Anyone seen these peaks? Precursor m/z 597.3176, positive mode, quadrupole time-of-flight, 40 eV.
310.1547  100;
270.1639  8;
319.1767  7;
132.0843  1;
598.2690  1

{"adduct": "[2M+Na]+", "formula": "C16H21N3O2"}
